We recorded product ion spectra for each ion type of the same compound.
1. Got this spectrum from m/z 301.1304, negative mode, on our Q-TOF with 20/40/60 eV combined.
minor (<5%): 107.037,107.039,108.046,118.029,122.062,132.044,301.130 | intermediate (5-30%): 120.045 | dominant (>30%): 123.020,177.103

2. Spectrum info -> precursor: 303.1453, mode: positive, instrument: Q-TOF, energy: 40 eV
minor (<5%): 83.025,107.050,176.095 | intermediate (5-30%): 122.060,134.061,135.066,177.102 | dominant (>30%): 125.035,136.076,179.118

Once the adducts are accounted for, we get 302.1377 from 301.1304 as [M-H]-, 302.1380 from 303.1453 as [M+H]+.
{"formula": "C15H18N4O3", "fragments": "from the [M-H]- precursor, 177.103 C10H13N2O-; 123.020 C5H3N2O2-; 120.045 C7H6NO-", "name": "4-(3-hydroxyphenyl)-N-(5-methyl-1,2-oxazol-3-yl)piperazine-1-carboxamide", "smiles": "Cc1cc(NC(=O)N2CCN(c3cccc(O)c3)CC2)no1"}
